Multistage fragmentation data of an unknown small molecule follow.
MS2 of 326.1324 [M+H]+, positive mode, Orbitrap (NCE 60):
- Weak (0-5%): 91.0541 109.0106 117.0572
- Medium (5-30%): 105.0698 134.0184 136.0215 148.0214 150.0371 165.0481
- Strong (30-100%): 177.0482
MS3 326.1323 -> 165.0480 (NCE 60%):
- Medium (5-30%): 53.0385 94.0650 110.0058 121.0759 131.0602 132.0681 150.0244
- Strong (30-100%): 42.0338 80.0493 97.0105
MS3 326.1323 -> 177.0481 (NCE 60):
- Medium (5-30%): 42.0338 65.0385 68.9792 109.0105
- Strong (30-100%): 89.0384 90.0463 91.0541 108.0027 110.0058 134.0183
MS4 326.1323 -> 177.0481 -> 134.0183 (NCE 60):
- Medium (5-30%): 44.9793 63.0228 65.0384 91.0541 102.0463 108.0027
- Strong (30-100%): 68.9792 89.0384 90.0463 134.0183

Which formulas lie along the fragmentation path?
C18H20N3OS+ -(C10H11NO)-> C8H9N2S+
C18H20N3OS+ -(C9H11NO)-> C9H9N2S+ -(CH3N2)-> C8H6S+
Which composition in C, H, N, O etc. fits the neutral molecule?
C18H19N3OS
Assigned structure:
Cn1nc(-c2cccs2)cc1CNC(=O)CCc1ccccc1
